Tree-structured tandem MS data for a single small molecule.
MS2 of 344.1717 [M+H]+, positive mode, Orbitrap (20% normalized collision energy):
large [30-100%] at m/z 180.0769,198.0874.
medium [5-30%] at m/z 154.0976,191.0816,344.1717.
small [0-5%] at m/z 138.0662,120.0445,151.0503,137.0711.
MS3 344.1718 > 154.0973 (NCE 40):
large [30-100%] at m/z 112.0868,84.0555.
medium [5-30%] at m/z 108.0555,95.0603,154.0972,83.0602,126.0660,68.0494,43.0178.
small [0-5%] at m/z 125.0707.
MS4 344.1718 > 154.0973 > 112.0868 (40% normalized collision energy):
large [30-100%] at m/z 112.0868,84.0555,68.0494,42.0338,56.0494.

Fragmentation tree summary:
C17H22N5O3+ -(C10H10N2O2)-> C7H12N3O+ -(C2H2O)-> C5H10N3+
Proposed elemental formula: C17H21N5O3. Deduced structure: Cc1nc(C2CCN(C(=O)Nc3ccc(C(=O)N(C)C)cc3)C2)no1.
